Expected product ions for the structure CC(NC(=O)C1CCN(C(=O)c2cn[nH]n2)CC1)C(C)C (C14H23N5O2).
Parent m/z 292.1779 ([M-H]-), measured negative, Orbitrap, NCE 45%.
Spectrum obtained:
292.1760 (100, C14H22N5O2-), 41.9979 (84, CNO-), 195.1489 (73), 205.0717 (50, C9H9N4O2-), 68.0246 (46, C2H2N3-), 197.1648 (21, C11H21N2O-), 124.0758 (15, C7H10NO-), 65.9977 (11), 111.0305 (10, C3H3N4O-)
